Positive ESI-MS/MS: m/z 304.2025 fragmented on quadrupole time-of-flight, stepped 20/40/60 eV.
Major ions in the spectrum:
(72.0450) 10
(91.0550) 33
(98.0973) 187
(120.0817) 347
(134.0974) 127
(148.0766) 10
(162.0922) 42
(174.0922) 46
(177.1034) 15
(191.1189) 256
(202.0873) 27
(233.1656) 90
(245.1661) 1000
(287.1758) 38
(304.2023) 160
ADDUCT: [M+H]+
FORMULA: C17H25N3O2
SMILES: Cc1cccc(N(CCC(N)=O)CC(=O)NC2CCCC2)c1
NAME: 3-{[(cyclopentylcarbamoyl)methyl](3-methylphenyl)amino}propanamide
